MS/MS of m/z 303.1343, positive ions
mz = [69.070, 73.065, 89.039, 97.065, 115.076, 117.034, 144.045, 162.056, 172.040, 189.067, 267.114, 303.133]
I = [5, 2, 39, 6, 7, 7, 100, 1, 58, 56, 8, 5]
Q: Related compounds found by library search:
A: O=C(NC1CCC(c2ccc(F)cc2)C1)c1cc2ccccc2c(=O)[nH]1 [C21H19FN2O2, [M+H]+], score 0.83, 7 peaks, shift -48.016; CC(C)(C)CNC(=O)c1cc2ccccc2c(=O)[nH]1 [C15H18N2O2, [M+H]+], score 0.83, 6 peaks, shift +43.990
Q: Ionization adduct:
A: [M+H]+
Q: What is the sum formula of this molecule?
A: C16H18N2O4
Q: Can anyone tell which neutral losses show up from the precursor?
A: H4O2 (two waters) to 267.114
Q: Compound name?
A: 4-methyl-4-[(1-oxo-1,2-dihydroisoquinolin-3-yl)formamido]pentanoic acid
Q: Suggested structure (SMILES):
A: CC(C)(CCC(=O)O)NC(=O)c1cc2ccccc2c(=O)[nH]1
Q: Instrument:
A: Bruker timsTOF Pro 2
Q: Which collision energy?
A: 20/40/60 eV combined
Q: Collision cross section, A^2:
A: 168.8
